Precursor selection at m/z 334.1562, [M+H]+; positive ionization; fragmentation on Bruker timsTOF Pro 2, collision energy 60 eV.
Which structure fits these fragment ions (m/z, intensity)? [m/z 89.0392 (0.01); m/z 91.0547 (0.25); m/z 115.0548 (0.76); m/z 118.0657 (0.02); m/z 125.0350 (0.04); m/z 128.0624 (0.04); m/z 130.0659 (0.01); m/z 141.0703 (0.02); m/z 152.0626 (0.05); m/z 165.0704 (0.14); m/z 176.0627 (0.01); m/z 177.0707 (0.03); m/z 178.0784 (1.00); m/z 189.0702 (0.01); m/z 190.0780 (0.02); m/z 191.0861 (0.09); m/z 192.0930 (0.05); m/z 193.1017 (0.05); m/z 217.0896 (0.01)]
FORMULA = C20H19N3O2
FRAGMENTS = 178.0784 C14H10+, 115.0548 C9H7+, 91.0547 C7H7+
DIAGNOSTIC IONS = 91.0547 = benzyl/tropylium
GROUPS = urea; benzene ring
SMILES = N1(C(=O)Nc2cc(C)on2)Cc2ccccc2C(c2ccccc2)C1
